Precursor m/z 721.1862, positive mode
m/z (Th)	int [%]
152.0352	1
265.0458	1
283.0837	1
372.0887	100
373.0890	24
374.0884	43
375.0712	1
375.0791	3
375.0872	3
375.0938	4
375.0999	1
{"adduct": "[2M+Na]+", "formula": "C17H17ClFN3O2", "instrument": "Bruker timsTOF Pro 2", "collision_energy": "60 eV", "ccs": "243.6"}
